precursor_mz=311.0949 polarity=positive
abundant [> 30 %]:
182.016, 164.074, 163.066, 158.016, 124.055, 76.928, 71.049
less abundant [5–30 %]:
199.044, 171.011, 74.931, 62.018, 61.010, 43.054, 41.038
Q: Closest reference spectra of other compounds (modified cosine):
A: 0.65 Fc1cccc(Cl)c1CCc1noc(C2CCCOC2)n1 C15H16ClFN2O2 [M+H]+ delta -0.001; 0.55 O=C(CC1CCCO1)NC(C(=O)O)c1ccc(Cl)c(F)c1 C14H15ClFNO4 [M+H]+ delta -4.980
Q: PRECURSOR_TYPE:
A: [M+H]+
Q: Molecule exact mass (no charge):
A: 310.0884
Q: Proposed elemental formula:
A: C15H16ClFN2O2
Q: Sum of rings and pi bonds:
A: 8
Q: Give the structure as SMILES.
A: Fc1cccc(Cl)c1CCc1noc(CC2CCCO2)n1
Q: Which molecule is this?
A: 3-[2-(2-chloro-6-fluorophenyl)ethyl]-5-[(oxolan-2-yl)methyl]-1,2,4-oxadiazole
Q: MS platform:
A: Orbitrap ID-X
Q: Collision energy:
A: NCE 60%
